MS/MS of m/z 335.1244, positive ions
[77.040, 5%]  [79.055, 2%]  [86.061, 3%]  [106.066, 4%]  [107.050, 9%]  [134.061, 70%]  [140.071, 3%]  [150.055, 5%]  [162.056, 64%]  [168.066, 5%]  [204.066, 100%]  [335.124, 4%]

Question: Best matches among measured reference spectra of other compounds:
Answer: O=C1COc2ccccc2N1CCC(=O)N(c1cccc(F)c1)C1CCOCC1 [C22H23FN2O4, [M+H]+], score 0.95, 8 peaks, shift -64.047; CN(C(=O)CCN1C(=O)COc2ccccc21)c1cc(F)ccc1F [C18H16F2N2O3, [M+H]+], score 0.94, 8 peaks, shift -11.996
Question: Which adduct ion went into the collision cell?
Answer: [M+H]+
Question: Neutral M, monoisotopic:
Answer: 334.1165
Question: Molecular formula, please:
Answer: C16H18N2O6
Question: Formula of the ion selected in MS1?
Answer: C16H19N2O6+
Question: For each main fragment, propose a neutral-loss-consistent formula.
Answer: 204.066 C11H10NO3+; 162.056 C9H8NO2+; 134.061 C8H8NO+; 107.050 C7H7O+; 77.040 C6H5+
Question: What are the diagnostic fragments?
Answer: 77.040 = phenyl
Question: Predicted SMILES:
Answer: O=C(O)C1COCCN1C(=O)CCN1C(=O)COc2ccccc21
Question: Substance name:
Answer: 4-[3-(3-oxo-3,4-dihydro-2H-1,4-benzoxazin-4-yl)propanoyl]morpholine-3-carboxylic acid
Question: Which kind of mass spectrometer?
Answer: Bruker timsTOF Pro 2
Question: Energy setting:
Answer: 20/40/60 eV combined
Question: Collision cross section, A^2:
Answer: 175.4
